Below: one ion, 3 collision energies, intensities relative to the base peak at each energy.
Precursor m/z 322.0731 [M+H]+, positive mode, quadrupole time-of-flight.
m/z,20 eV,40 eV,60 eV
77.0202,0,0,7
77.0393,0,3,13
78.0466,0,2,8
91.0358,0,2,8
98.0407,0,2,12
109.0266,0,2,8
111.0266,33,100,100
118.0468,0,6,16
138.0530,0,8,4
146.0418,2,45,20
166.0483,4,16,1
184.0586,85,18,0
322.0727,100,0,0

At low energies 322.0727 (C13H15F3NO3S+) dominates the spectrum; 111.0266 (C6H7S+) does so at high energies.
Q: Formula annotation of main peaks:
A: 166.0483 C6H7F3NO+; 118.0468 C5H6F2N+; 111.0266 C6H7S+
Q: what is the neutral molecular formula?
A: C13H14F3NO3S
Q: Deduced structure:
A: Cc1ccc(CC(=O)N2CCC(C(=O)O)(C(F)(F)F)C2)s1
